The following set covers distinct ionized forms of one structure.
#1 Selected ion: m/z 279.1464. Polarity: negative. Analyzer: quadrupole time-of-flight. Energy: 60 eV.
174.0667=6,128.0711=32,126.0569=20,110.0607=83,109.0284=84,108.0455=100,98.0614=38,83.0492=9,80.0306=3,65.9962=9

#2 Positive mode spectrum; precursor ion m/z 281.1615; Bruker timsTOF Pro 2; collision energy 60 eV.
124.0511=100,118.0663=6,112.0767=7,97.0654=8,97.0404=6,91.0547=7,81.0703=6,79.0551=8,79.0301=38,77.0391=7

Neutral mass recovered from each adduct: 280.1537 from 279.1464 as [M-H]-, 280.1542 from 281.1615 as [M+H]+.
Formula	C13H20N4O3
Fragments	from the [M-H]- precursor, 128.0711 C6H10NO2-, 110.0607 C6H8NO-, 109.0284 C6H5O2-, 108.0455 C6H6NO-, 98.0614 C5H8NO-
Smiles	CCOc1cc(NCC2(C(N)=O)CCOCC2)ncn1
